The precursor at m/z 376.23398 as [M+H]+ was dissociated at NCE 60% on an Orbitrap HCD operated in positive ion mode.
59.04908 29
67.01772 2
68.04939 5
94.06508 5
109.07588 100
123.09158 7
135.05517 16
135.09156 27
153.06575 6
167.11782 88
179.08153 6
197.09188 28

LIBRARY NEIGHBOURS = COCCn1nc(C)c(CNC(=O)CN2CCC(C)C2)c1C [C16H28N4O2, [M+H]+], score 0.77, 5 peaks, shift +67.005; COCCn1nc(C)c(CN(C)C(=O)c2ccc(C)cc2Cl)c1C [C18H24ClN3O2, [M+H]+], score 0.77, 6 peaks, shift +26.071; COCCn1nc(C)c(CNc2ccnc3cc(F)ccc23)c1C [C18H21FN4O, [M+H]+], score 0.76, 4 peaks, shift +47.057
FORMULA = C19H29N5O3
FRAGMENTS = 179.08153 C9H11N2O2+, 167.11782 C9H15N2O+, 153.06575 C7H9N2O2+, 135.09156 C8H11N2+, 135.05517 C7H7N2O+, 123.09158 C7H11N2+, 109.07588 C6H9N2+, 59.04908 C3H7O+
GROUPS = amide; methoxy; pyrazole
SMILES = COCCn1nc(C)c(CN(C)C(=O)c2n[nH]c3c2CC(C)OC3C)c1C
